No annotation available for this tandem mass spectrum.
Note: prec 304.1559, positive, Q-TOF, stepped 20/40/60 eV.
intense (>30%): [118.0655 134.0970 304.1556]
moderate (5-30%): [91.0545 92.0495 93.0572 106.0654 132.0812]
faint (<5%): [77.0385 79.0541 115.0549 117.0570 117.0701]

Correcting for [M+H-H2O]+, the parent compound comes out at 304.1559 + 17.0033 = 321.1592 Da.
Formula: C18H19N5O, +0.7 ppm, RDBE 12 (one of 27 candidates at 10 ppm).
Fragment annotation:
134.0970 C9H12N+, loss of C9H6N4
132.0812 C9H10N+, loss of C9H8N4
118.0655 C8H8N+, loss of C10H10N4
106.0654 C7H8N+, loss of C11H10N4
93.0572 C6H7N+, loss of C12H11N4
92.0495 C6H6N+, loss of C12H12N4
91.0545 C7H7+, loss of C11H11N5
Substructures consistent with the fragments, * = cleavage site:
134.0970 *C(C)CNc1ccccc1
132.0812 *C(C)CNc1ccccc1
118.0655 *C(*)CNc1ccccc1
106.0654 *CNc1ccccc1
With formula C18H19N5O, the structure that explains the spectrum is CC(CNc1ccccc1)NC(=O)c1cc(-n2cccn2)ccn1.
